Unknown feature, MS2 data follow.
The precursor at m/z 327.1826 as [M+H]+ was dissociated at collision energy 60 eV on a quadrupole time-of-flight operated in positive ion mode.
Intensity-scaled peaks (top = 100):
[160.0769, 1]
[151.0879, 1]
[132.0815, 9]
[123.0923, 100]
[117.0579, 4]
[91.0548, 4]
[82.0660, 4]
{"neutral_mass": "326.1743", "precursor_ion": "C18H23N4O2+", "diagnostic_ions": "91.0548 = benzyl/tropylium", "formula": "C18H22N4O2", "rdbe": "10", "smiles": "Cc1nn(C)c(C)c1CC(=O)NCCN1C(=O)Cc2ccccc21"}
